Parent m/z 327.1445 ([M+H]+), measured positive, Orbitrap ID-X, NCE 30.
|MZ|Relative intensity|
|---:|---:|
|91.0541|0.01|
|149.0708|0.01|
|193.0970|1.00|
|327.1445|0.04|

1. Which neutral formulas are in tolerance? C12H19ClN8O (+0.6 ppm), C17H18N4O3 (-2.0 ppm), C17H21ClF2N2 (+3.3 ppm), C10H23FN6OS2 (+4.1 ppm); 25 CHNOPSFCl formulas within 5 ppm
2. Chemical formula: C17H18N4O3
3. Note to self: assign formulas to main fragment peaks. 193.0970 C10H13N2O2+
4. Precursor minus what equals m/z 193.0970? C7H6N2O
5. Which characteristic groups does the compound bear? amide, furan, pyrazole
6. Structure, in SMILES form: O=C(NCCn1cc(-c2ccoc2)cn1)c1noc2c1CCCC2
